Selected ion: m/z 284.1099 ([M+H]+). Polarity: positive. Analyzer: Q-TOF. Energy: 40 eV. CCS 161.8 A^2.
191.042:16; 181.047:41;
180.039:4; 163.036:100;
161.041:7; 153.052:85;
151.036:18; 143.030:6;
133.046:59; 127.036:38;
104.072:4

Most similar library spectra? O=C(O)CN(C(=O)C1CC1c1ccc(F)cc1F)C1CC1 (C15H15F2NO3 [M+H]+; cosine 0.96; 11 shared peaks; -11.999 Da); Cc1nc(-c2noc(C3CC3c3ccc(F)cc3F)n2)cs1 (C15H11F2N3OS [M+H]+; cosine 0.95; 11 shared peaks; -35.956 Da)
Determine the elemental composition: C14H15F2NO3
Fragment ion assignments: 181.047 C10H7F2O+, 180.039 C10H6F2O+, 163.036 C10H5F2+, 153.052 C9H7F2+, 151.036 C9H5F2+, 127.036 C7H5F2+, 104.072 C4H10NO2+
What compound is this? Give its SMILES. CC(C(=O)O)N(C)C(=O)C1CC1c1ccc(F)cc1F
